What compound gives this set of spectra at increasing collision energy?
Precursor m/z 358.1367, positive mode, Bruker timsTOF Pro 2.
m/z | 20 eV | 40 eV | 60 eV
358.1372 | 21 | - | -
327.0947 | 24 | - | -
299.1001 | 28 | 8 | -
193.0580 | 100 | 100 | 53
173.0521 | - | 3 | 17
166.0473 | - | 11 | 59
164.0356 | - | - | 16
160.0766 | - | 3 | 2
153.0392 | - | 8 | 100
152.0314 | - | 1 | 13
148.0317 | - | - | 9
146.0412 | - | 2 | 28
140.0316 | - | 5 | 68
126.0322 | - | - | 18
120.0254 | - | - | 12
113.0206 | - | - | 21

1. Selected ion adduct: [M+H]+
2. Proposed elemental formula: C19H17F2N3O2
3. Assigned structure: CNC(=O)Cc1cccc(OCc2ccn(-c3ccc(F)cc3F)n2)c1
